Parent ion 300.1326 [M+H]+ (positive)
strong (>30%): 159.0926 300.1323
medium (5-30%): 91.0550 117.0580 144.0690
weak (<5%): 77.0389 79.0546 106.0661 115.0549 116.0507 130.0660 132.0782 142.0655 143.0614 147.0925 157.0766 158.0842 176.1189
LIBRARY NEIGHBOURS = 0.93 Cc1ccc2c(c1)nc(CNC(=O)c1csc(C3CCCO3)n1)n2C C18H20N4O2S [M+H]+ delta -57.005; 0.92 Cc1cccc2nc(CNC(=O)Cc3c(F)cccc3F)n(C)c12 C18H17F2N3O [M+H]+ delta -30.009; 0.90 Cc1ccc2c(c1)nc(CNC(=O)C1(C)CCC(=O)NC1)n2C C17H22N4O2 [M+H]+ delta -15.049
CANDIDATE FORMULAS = C9H14FN9O2 (-0.4 ppm), C14H16F3N3O (+2.6 ppm), C11H18ClN7O (-2.7 ppm), C12H13N9O (+3.4 ppm); 32 CHNOPSFCl formulas within 10 ppm
FORMULA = C14H16F3N3O
FRAGMENTS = 158.0842 C10H10N2+; 117.0580 C5H8FNO+
SMILES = Cc1cccc2nc(CNC(=O)CCC(F)(F)F)n(C)c12
INSTRUMENT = Bruker timsTOF Pro 2
COLLISION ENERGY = stepped 20/40/60 eV
CCS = 164.0
